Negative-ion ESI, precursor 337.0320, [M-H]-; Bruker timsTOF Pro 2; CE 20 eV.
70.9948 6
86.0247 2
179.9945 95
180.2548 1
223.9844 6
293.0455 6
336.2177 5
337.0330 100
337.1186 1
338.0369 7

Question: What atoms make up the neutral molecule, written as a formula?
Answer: C14H14N2O4S2
Question: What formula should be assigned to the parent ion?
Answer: C14H13N2O4S2-
Question: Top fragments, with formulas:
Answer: 179.9945 C8H6NS2-
Question: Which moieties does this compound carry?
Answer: carboxylic acid; amide; morpholine; thiophene; thiazole
Question: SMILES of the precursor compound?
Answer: Cc1nc(-c2cccs2)sc1C(=O)N1CCOC(C(=O)O)C1
